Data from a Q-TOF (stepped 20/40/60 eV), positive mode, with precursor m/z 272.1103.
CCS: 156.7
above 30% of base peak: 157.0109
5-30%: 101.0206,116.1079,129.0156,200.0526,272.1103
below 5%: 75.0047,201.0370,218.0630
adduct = [M+H]+
neutral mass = 271.1020
precursor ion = C13H16F2NO3+
fragments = 200.0526 C9H8F2NO2+; 157.0109 C7H3F2O2+; 129.0156 C6H3F2O+; 116.1079 C6H14NO+; 101.0206 C5H3F2+
formula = C13H15F2NO3
rdbe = 6
groups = amide, phenol, benzene ring, aryl fluoride
smiles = CC1CCOCCN1C(=O)c1cc(F)c(O)c(F)c1
